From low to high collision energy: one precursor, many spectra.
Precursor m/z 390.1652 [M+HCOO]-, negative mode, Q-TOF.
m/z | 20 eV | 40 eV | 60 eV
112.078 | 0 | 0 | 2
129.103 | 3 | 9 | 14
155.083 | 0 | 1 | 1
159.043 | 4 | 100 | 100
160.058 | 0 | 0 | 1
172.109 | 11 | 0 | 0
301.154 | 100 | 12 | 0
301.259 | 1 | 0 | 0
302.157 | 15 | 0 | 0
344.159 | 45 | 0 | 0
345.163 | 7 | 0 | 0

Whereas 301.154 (C15H20F3N2O-) is the most intense fragment under gentle conditions, 159.043 (C8H6F3-) prevails under harsh ones.
Annotated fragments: 344.159 C16H21F3N3O2-; 301.154 C15H20F3N2O-; 172.109 C7H14N3O2-; 159.043 C8H6F3-; 129.103 C6H13N2O-
Assigned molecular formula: C16H22F3N3O2
What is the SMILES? CC(C)CC(NC(N)=O)C(=O)NCCc1ccc(C(F)(F)F)cc1
Library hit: 2-(carbamoylamino)-4-methyl-N-{2-[4-(trifluoromethyl)phenyl]ethyl}pentanamide
